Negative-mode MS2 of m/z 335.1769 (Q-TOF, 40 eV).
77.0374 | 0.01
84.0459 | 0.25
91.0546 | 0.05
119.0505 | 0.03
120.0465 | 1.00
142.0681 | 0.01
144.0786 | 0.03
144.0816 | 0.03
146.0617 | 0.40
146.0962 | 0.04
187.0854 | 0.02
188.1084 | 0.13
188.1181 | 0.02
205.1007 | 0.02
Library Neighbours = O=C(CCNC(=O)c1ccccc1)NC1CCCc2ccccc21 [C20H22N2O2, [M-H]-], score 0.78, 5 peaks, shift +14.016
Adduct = [M-H]-
Neutral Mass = 336.1838
Formula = C21H24N2O2
Smiles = CC(CC(=O)NC1CCCc2ccccc21)NC(=O)c1ccccc1
